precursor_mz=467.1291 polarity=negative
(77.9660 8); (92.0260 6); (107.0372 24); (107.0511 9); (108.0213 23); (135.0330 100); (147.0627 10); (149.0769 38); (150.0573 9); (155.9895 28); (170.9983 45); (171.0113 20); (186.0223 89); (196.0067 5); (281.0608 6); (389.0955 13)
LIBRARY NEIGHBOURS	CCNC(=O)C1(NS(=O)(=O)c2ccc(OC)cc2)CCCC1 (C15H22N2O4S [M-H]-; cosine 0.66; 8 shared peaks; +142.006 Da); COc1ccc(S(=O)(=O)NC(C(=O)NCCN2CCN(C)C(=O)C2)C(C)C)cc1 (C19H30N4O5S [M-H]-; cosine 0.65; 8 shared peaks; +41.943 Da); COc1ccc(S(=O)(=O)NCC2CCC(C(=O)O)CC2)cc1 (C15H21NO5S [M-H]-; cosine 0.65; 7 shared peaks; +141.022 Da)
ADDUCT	[M+HCOO]-
CANDIDATE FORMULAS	C20H23FN2O5S (-0.6 ppm), C24H23O5P (+6.1 ppm), C19H18N8O2S (+8.4 ppm), C15H29ClFO8P (+8.6 ppm); 226 CHNOPSFCl formulas within 10 ppm
FORMULA	C20H23FN2O5S
SMILES	COc1ccc(S(=O)(=O)N2CCC(CO)(Cc3ccc(F)cc3)C2)cc1C(N)=O
INSTRUMENT	Bruker timsTOF Pro 2
COLLISION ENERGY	60 eV
CCS	200.9
